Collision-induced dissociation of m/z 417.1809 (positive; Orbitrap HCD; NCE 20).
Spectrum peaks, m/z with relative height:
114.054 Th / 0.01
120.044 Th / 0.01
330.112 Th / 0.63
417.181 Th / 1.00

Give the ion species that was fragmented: [M+H]+. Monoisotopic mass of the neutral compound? 416.1736. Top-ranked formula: C25H24N2O4. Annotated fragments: 330.112 C21H16NO3+. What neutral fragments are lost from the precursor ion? C4H9NO (morpholine) to 330.112. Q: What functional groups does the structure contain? amide, benzene ring, morpholine. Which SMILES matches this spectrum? c1cc(-c2ccccc2)ccc1OCC(=O)Nc1ccc(C(=O)N2CCOCC2)cc1. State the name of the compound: 2-(biphenyl-4-yloxy)-N-[4-(morpholin-4-ylcarbonyl)phenyl]acetamide.
